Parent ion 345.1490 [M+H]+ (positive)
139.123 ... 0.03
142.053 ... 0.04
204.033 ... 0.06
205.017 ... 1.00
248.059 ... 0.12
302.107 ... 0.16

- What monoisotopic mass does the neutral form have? 344.1404
- What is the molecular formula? C18H21ClN4O
- Which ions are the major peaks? 302.107 C16H17ClN3O+, 248.059 C12H11ClN3O+, 205.017 C10H6ClN2O+, 204.033 C10H7ClN3+, 142.053 C9H6N2+
- Identity: 1-(3-chlorophenyl)-3-{octahydro-1H-pyrido[1,2-a]pyrazine-2-carbonyl}-1H-pyrazole
- Tentative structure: O=C(c1ccn(-c2cccc(Cl)c2)n1)N1CCN2CCCCC2C1
- MS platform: Bruker timsTOF Pro 2
- Energy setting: 40 eV
